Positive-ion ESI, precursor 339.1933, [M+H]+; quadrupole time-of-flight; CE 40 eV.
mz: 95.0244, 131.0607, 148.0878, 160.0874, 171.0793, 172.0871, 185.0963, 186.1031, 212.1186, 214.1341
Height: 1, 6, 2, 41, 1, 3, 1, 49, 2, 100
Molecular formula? C18H22N6O. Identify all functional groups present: amide, nitrile, pyridine, piperidine, pyrazole. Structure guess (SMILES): CNC(=O)c1ccn(C2CCCN(c3cc(C)nc(C)c3C#N)C2)n1.
